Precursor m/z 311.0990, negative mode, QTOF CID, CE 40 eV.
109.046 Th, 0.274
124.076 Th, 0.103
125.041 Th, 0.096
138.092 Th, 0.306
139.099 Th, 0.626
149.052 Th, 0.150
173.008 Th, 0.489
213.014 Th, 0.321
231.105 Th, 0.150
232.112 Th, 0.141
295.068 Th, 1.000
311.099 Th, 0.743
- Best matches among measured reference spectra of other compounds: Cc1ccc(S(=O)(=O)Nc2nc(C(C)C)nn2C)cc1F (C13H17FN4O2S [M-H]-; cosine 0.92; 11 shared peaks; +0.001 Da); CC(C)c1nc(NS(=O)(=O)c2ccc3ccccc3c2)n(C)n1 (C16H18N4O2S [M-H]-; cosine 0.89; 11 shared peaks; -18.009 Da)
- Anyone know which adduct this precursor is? [M-H]-
- Give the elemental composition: C13H17FN4O2S
- Give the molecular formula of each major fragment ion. 295.068 C12H12FN4O2S-, 173.008 C7H6FO2S-, 139.099 C6H11N4-, 109.046 C7H6F-
- Connectivity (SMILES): Cc1cc(S(=O)(=O)Nc2nc(C(C)C)nn2C)ccc1F
